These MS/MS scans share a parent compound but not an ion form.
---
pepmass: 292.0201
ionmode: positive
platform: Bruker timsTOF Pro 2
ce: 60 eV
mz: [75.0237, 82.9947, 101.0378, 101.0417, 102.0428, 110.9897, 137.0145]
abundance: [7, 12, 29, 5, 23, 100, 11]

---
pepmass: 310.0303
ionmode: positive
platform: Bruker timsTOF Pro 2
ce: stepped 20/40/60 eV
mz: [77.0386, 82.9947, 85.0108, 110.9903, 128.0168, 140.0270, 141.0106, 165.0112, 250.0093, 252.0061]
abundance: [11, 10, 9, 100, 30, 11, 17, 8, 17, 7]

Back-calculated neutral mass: 309.0234 from 292.0201 as [M+H-H2O]+; 309.0230 from 310.0303 as [M+H]+.
Q: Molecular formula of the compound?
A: C14H12ClNO3S
Q: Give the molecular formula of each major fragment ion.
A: from the [M+H]+ precursor, 250.0093 C12H9ClNOS+, 140.0270 C7H7ClN+, 128.0168 C5H6NOS+, 110.9903 C5H3OS+, 77.0386 C6H5+
Q: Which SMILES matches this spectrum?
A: O=C(O)CC(NC(=O)c1ccsc1)c1ccccc1Cl
